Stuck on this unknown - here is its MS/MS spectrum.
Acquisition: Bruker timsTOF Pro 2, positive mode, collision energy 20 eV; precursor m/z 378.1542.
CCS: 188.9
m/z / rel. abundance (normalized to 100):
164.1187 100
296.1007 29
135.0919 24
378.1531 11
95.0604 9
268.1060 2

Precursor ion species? [M+H]+
Precursor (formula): C18H19F3N5O+
Fragment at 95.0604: C5H7N2+
What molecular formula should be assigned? C18H18F3N5O
Tentative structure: Cn1cc(C2CCCN2Cc2nc(-c3cccc(C(F)(F)F)c3)no2)cn1
